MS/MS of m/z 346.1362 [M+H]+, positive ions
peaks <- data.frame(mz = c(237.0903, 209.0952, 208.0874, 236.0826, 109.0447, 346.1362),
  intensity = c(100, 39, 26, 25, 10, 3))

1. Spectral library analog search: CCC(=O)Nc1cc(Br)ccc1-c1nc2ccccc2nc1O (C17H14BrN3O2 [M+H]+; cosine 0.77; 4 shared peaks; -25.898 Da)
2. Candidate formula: C21H16FN3O
3. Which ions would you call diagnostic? 109.0447 = fluorobenzyl
4. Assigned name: LolCDE-IN-1
5. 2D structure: Fc1ccc(COc2cccc(-c3[nH]ncc3-c3ccncc3)c2)cc1
6. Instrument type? Orbitrap ID-X
7. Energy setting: NCE 45
